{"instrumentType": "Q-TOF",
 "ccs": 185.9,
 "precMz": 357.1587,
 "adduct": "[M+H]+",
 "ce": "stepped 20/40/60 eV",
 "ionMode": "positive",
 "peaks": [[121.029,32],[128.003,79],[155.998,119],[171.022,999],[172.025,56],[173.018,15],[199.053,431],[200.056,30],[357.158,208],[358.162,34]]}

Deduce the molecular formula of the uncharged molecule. C17H25ClN2O4. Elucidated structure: CCOc1c(Cl)cc(CN2CCCC(O)(CC(N)=O)C2)cc1OC.
